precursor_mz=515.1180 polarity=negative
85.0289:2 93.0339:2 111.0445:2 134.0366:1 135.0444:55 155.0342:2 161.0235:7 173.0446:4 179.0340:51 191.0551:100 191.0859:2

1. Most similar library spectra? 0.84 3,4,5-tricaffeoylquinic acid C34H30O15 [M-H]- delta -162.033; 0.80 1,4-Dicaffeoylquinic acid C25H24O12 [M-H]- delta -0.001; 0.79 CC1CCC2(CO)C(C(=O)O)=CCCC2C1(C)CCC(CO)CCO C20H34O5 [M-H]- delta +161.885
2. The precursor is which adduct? [M-H]-
3. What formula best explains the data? C25H24O12
4. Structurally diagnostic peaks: 191.0551 = quinate; 179.0340 = caffeate
5. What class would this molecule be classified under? Alcohols and polyols
6. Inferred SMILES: C(=O)(C=Cc1ccc(O)c(O)c1)OC1CC(O)(C(=O)O)CC(OC(=O)C=Cc2ccc(O)c(O)c2)C1O
7. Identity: Dicaffeoylquinic acid
8. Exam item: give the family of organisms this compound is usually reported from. Asteraceae
9. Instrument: Orbitrap ID-X
10. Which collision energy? 60% (normalized)
